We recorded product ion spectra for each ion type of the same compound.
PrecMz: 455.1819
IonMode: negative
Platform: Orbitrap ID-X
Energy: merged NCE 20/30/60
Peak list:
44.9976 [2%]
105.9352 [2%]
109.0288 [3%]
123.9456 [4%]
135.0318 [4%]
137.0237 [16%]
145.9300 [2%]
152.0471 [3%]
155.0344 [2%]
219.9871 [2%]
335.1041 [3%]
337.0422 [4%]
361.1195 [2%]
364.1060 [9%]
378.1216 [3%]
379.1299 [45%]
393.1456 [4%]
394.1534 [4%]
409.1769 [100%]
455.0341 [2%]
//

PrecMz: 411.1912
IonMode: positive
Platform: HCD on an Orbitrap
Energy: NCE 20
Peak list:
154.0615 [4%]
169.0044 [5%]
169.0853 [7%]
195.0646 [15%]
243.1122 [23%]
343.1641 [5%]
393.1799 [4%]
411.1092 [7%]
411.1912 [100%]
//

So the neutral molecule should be 410.1837 from 455.1819 as [M+HCOO]-; 410.1839 from 411.1912 as [M+H]+.
1. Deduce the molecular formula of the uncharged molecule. C23H26N2O5
2. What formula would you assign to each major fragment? from the [M+H]+ precursor, 343.1641 C19H23N2O4+, 243.1122 C14H15N2O2+, 195.0646 C10H11O4+, 169.0853 C9H13O3+, 154.0615 C8H10O3+
3. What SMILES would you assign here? C(=O)(C1CC1)N1CCCc2ccc(NC(=O)c3cc(OC)c(OC)c(OC)c3)cc21
